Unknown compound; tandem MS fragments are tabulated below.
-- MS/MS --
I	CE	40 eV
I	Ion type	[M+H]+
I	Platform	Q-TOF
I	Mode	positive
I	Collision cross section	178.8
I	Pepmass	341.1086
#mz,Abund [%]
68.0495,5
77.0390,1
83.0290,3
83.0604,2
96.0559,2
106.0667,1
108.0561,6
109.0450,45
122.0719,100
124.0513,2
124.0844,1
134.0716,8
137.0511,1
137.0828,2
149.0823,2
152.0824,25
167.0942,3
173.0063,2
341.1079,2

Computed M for [M+H]+: 341.1086 - 1.0073 = 340.1013
Formula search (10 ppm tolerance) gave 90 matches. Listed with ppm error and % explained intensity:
C9H12F4N8O2 -1.8 ppm, 100%
C14H17FN4O3S +2.3 ppm, 99%
C10H16F3N6O2P -3.3 ppm, 100%
Equally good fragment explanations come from C14H17FN4O3S and C9H12F4N8O2. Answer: C14H17FN4O3S, with +2.3 ppm error and RDBE 8.
MS2 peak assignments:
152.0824 C7H10N3O+, loss of C7H8FNO2S
134.0716 C7H8N3+, loss of C7H10FNO3S
109.0450 C7H6F+, loss of C7H12N4O3S; fluorobenzyl
108.0561 C5H6N3+, loss of C9H12FNO3S
Identified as 5-fluoro-2-methyl-N-{[5-(oxolan-3-yl)-4H-1,2,4-triazol-3-yl]methyl}benzene-1-sulfonamide (C14H17FN4O3S); SMILES: n1nc(C2CCOC2)[nH]c1CNS(=O)(=O)c1cc(F)ccc1C
